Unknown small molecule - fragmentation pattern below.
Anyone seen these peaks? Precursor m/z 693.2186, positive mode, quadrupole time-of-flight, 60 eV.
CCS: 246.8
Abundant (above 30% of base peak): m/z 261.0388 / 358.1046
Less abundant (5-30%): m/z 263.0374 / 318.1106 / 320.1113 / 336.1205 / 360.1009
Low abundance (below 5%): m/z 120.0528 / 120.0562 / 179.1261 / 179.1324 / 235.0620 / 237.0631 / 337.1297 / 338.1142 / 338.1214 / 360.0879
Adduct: [2M+Na]+
Neutral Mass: 335.1149
Precursor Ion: C30H36Cl2N10NaO4+
Formula: C15H18ClN5O2
Rdbe: 9
Groups: amide; alcohol; pyridine; piperidine; aryl chloride
Name: 1-(3-chloropyridine-4-carbonyl)-3-[(4-methyl-4H-1,2,4-triazol-3-yl)methyl]piperidin-3-ol
Smiles: Cn1cnnc1CC1(O)CCCN(C(=O)c2ccncc2Cl)C1
